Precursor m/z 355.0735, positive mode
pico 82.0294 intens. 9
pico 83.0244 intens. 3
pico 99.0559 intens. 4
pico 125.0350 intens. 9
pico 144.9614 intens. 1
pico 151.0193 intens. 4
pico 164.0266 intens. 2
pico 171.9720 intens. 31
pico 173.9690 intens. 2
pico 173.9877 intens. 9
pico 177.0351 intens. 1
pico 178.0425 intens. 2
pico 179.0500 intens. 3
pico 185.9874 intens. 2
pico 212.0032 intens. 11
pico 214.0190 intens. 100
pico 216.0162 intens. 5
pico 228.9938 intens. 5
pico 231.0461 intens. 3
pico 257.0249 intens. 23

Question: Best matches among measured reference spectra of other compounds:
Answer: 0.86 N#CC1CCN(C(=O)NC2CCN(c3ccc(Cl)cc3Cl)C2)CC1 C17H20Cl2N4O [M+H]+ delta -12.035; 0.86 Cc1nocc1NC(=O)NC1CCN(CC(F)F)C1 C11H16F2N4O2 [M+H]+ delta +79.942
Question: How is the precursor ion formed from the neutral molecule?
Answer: [M+H]+
Question: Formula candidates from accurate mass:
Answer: C17H17F2O2PS (+2.1 ppm), C15H16Cl2N4O2 (+3.4 ppm), C13H17F2O7P (-5.0 ppm), C21H13F3S (-7.9 ppm); 140 CHNOPSFCl formulas within 10 ppm
Question: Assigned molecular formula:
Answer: C15H16Cl2N4O2
Question: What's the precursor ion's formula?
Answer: C15H17Cl2N4O2+
Question: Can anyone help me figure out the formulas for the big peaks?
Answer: 257.0249 C11H11Cl2N2O+, 214.0190 C10H10Cl2N+, 212.0032 C10H8Cl2N+, 171.9720 C7H4Cl2N+, 125.0350 C5H5N2O2+
Question: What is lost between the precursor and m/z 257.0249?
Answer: C4H6N2O
Question: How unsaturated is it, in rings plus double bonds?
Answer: 9
Question: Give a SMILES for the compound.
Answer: Cc1cc(NC(=O)NC2CCN(c3ccc(Cl)cc3Cl)C2)on1
Question: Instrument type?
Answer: Bruker timsTOF Pro 2
Question: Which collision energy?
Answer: 40 eV
Question: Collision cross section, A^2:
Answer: 183.6
